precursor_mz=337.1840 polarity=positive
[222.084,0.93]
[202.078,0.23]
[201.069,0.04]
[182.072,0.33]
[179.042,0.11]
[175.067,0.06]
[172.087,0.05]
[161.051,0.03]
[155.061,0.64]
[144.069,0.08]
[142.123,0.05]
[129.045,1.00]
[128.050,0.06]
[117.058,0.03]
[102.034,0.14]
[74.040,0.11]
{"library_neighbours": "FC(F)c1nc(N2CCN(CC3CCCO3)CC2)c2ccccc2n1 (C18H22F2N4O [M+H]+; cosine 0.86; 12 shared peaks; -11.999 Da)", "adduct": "[M+H]+", "formula": "C17H22F2N4O", "smiles": "CC1(C)CN(CCNc2nc(C(F)F)nc3ccccc23)CCO1", "name": "2-(difluoromethyl)-N-[2-(2,2-dimethylmorpholin-4-yl)ethyl]quinazolin-4-amine", "instrument": "Bruker timsTOF Pro 2", "collision_energy": "60 eV", "ccs": "172.1"}
